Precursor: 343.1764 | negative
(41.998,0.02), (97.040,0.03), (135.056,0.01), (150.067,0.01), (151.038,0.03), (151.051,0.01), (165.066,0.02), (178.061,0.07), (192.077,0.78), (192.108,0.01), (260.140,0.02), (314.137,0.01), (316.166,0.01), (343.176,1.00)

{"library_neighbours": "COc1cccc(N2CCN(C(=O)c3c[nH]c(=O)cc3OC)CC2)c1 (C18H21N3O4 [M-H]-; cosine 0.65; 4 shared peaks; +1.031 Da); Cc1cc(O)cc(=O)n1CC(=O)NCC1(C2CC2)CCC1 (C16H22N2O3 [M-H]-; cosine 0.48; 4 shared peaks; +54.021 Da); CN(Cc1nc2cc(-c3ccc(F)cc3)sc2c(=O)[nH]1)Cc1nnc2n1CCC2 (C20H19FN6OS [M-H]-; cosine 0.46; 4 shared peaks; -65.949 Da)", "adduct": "[M-H]-", "formula": "C18H24N4O3", "fragments": "192.077 C9H10N3O2-, 178.061 C8H8N3O2-", "rdbe": "9", "smiles": "c1(C)nc2onc(CC)c2c(=O)n1CC(=O)NCCC1=CCCCC1", "instrument": "Orbitrap ID-X", "collision_energy": "NCE 20%"}
